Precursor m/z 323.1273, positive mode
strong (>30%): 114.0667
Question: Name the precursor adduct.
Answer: [M+H]+
Question: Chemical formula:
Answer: C15H19ClN4O2
Question: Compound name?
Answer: 1-[2-(2-chlorophenyl)-2-methylpropyl]-3-[(5-methyl-1,2,4-oxadiazol-3-yl)methyl]urea
Question: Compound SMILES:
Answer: Cc1nc(CNC(=O)NCC(C)(C)c2ccccc2Cl)no1
Question: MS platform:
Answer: Bruker timsTOF Pro 2
Question: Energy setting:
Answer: 20 eV
Question: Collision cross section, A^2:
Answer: 168.0
